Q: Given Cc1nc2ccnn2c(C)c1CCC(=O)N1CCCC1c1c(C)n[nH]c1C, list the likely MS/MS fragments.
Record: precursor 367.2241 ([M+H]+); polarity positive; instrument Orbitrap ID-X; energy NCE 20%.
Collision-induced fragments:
m/z, norm. int.
70.065, 9
202.097, 19
271.155, 34
367.223, 100
